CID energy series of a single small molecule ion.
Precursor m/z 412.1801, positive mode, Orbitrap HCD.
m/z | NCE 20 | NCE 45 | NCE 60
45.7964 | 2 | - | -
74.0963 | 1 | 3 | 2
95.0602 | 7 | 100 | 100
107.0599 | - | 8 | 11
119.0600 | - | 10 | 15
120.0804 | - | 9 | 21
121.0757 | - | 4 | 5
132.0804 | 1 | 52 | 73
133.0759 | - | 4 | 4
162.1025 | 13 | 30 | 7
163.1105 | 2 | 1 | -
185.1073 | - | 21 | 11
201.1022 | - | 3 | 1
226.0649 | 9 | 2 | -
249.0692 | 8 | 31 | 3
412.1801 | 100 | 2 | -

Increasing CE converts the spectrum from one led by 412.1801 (C21H26N5O2S+) to one led by 95.0602 (C5H7N2+).
What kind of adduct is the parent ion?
[M+H]+
Determine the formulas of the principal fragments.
249.0692 C12H13N2O2S+, 185.1073 C12H13N2+, 162.1025 C9H12N3+, 132.0804 C9H10N+, 120.0804 C8H10N+, 119.0600 C7H7N2+, 107.0599 C6H7N2+, 95.0602 C5H7N2+
Elemental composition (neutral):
C21H25N5O2S
Deduced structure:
Cc1ccc(-n2nc(C)c(S(=O)(=O)N3CCN(c4ccccn4)CC3)c2C)cc1
Proposed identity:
1-{[3,5-DIMETHYL-1-(4-METHYLPHENYL)-1H-PYRAZOL-4-YL]SULFONYL}-4-(PYRIDIN-2-YL)PIPERAZINE
